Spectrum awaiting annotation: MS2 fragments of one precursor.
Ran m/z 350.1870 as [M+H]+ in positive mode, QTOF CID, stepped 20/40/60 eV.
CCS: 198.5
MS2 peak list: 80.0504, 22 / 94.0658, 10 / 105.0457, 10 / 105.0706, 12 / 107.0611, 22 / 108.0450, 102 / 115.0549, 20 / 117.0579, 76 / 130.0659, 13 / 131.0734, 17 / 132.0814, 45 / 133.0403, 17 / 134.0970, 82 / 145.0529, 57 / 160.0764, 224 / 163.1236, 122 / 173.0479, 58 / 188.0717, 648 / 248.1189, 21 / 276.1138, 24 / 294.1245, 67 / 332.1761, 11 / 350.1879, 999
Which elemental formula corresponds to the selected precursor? C21H24N3O2+
Main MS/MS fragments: 188.0717 C11H10NO2+, 163.1236 C10H15N2+, 160.0764 C10H10NO+, 134.0970 C9H12N+, 108.0450 C6H6NO+
Formula: C21H23N3O2
Key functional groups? amide; lactam; benzene ring; pyridine
Structure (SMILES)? CC1(C)C(=O)Nc2ccc(C(=O)N3CC(C)(C)C3c3cccnc3)cc21
